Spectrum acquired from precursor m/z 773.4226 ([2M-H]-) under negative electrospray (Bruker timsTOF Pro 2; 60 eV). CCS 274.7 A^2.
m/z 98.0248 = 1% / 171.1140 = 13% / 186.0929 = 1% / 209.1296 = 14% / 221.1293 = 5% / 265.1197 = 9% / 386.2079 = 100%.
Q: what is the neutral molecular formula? C21H29N3O4
What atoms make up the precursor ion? C42H57N6O8-
Which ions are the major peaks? 386.2079 C21H28N3O4-; 265.1197 C13H17N2O4-; 221.1293 C12H17N2O2-; 209.1296 C11H17N2O2-; 171.1140 C8H15N2O2-
Canonical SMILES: Cc1cccc(N2CC(C(=O)N3CCC(N(C)CC(=O)O)CC3)CC2=O)c1C
